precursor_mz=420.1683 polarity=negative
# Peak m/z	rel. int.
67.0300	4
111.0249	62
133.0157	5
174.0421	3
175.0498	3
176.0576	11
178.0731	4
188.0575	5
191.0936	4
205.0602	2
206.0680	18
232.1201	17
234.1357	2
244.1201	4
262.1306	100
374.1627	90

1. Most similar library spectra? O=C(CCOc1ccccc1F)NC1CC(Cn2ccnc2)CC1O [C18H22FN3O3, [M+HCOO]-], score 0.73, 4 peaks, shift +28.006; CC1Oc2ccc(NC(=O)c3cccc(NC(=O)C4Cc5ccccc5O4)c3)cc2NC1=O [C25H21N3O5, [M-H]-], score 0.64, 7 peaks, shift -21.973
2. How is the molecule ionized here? [M+HCOO]-
3. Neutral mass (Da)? 375.1707
4. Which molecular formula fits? C18H22FN5O3
5. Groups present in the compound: alcohol, benzene ring, pyrazole, pyrimidine, aryl fluoride
6. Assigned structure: CC(C)(C)n1ncc2c(=O)[nH]c(NCC(O)COc3ccc(F)cc3)nc21
7. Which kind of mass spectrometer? Orbitrap ID-X, MSn scans merged into one pseudo-MS2
8. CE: merged NCE 15/20/40/60
